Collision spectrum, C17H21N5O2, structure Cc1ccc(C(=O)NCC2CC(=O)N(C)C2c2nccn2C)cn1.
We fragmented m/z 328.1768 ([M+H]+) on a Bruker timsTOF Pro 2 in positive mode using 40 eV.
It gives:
big peaks (above 30% of base peak): 110.0608 [C6H8NO+]. mid-size peaks (5-30%): 149.0720 [C8H9N2O+]	83.0613 [C4H7N2+]	120.0453 [C7H6NO+]	121.0770 [C7H9N2+]	133.0771 [C8H9N2+]	82.0662 [C5H8N+]	180.1141 [C9H14N3O+]	92.0500 [C6H6N+]	161.0717 [C9H9N2O+]. small peaks (below 5%): 192.1140 [C10H14N3O+]	297.1353 [C16H17N4O2+]	135.0926 [C8H11N2+].
